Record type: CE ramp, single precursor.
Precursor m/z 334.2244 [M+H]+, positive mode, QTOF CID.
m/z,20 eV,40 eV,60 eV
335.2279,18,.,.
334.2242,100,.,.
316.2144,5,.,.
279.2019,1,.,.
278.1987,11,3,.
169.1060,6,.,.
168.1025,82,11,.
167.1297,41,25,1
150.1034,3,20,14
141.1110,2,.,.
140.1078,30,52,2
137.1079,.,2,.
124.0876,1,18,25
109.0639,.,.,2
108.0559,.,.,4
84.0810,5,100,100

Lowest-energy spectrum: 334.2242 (C17H28N5O2+) on top. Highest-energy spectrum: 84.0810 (C5H10N+) on top.
fragments	278.1987 C14H24N5O+, 168.1025 C9H14NO2+, 167.1297 C8H15N4+, 150.1034 C8H12N3+, 140.1078 C8H14NO+, 124.0876 C6H10N3+, 84.0810 C5H10N+
formula	C17H27N5O2
name	1-propanoyl-N-(1-{5H,6H,7H,8H-[1,2,4]triazolo[4,3-a]pyridin-3-yl}ethyl)piperidine-2-carboxamide
smiles	CCC(=O)N1CCCCC1C(=O)NC(C)c1nnc2n1CCCC2
